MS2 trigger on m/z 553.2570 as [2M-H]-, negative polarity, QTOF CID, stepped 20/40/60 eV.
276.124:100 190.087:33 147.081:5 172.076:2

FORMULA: C15H19NO4
SMILES: C1(C(=O)NCC(C)C(=O)O)Cc2cc(C)c(C)cc2O1
